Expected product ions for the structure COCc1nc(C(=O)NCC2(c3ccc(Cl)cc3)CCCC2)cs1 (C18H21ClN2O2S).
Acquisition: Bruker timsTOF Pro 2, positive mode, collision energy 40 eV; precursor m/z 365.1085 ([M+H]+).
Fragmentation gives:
[(99.9856, 63);(125.0158, 999);(141.0121, 441);(154.0200, 57);(156.0119, 728);(179.0630, 70);(268.0792, 172)]
Ion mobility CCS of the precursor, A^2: 187.7
